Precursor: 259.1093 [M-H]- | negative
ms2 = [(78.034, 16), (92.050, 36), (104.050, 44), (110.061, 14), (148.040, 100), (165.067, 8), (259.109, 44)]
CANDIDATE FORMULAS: C14H16N2O3 (+1.9 ppm), C11H17FN2O4 (-2.5 ppm), C11H20ClF3O (+4.2 ppm), C9H17ClN6O (+5.1 ppm), C13H21ClO3 (-5.2 ppm); 18 CHNOPSFCl formulas within 10 ppm
FORMULA: C14H16N2O3
PRECURSOR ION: C14H15N2O3-
FRAGMENTS: 148.040 C8H6NO2-, 110.061 C6H8NO-, 104.050 C7H6N-, 92.050 C6H6N-, 78.034 C5H4N-
GROUPS: carboxylic acid, amide, pyridine
SMILES: c1cnccc1CC(NC(=O)C1CC=CC1)C(=O)O
INSTRUMENT: Bruker timsTOF Pro 2
COLLISION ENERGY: 20/40/60 eV combined
CCS: 161.7
